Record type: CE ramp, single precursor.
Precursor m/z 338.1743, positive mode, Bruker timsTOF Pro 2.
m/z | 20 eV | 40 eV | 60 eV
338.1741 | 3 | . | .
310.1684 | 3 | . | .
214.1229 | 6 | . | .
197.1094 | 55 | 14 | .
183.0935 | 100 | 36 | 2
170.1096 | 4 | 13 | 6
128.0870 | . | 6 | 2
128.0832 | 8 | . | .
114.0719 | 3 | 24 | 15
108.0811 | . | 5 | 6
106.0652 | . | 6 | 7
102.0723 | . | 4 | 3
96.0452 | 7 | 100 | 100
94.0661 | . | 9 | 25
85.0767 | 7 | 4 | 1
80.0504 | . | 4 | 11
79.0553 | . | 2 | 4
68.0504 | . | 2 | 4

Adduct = [M+H]+
Fragments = 197.1094 C10H14FN2O+, 183.0935 C9H12FN2O+, 114.0719 C6H9FN+
Formula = C14H20FN7O2
Smiles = Cc1cc(CN2CC(F)CC2CN(C)C(=O)Cn2cnnn2)on1
